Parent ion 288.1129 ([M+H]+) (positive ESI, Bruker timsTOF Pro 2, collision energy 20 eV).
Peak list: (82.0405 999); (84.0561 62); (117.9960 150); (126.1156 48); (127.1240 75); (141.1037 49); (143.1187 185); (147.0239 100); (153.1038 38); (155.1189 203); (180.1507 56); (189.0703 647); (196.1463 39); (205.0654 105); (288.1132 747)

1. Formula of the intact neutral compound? C10H17N5O3S
2. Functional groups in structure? lactam; sulfonamide
3. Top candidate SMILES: CC(C)N1CCC(NS(=O)(=O)c2cnnn2C)C1=O
